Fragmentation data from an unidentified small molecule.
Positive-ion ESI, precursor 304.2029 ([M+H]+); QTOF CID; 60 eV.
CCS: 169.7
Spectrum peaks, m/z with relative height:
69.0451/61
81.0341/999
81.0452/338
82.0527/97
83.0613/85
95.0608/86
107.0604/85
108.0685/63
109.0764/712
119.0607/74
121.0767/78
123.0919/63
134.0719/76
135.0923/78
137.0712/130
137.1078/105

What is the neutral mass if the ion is [M+H]+? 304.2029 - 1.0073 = 303.1956 Da.
Candidate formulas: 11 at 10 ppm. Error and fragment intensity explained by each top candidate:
C14H26FN3O3 -0.6 ppm, 81%
C10H25N9S +0.9 ppm, 56%
C17H25N3O2 +3.1 ppm, 97%
C14H29N3O2S -8.0 ppm, 81%
C10H22FN9O +8.2 ppm, 92%
Final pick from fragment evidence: C17H25N3O2, at +3.1 ppm, RDBE 7.
With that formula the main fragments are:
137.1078 C8H13N2+, loss of C9H13NO2
137.0712 C7H9N2O+, loss of C10H17NO
109.0764 C6H9N2+, loss of C11H17NO2
107.0604 C6H7N2+, loss of C11H19NO2
95.0608 C5H7N2+, loss of C12H19NO2
83.0613 C4H7N2+, loss of C13H19NO2
82.0527 C4H6N2+, loss of C13H20NO2
81.0452 C4H5N2+, loss of C13H21NO2
81.0341 C5H5O+, loss of C12H21N3O
Fragment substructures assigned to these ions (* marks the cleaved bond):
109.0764 *C(*)c1nccn1CC
107.0604 *C(*)c1nccn1CC
95.0608 *c1nccn1CC
83.0613 *Cn1ccnc1*
The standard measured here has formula C17H25N3O2 and structure CCn1ccnc1C1OCCC1NC(C)CCc1ccco1.
